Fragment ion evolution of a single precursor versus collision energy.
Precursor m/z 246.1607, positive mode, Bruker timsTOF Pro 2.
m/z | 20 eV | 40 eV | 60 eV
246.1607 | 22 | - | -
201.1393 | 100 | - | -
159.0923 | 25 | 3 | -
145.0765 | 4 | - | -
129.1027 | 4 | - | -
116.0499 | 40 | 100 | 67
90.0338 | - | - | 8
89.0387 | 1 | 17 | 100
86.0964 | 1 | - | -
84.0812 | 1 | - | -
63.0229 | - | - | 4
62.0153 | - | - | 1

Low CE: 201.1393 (C13H17N2+) most intense. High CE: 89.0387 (C7H5+) most intense.
Q: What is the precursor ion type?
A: [M+H]+
Q: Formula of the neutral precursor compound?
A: C14H19N3O
Q: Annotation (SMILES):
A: CCCCN(CC(N)=O)Cc1ccc(C#N)cc1
Q: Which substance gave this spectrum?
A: 2-{butyl[(4-cyanophenyl)methyl]amino}acetamide
